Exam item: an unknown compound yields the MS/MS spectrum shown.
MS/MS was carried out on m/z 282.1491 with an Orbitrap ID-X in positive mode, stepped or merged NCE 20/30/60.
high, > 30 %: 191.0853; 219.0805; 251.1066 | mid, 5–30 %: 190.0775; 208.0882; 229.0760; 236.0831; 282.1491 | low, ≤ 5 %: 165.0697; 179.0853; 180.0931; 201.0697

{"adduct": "[M+H]+", "formula": "C18H19NO2", "class": "Aporphines", "name": "(-)-Lirinidine", "smiles": "COc1cc2c3c(c1O)-c1ccccc1CC3N(C)CC2"}
